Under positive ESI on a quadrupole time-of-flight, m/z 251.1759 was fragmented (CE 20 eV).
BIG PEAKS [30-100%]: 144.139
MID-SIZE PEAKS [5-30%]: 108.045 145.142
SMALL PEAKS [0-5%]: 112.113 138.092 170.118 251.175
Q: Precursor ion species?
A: [M+H]+
Q: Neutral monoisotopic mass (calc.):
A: 250.1681
Q: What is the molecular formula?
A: C14H22N2O2
Q: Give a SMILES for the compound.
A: COCC1CCCCN(C(=O)c2[nH]ccc2C)C1
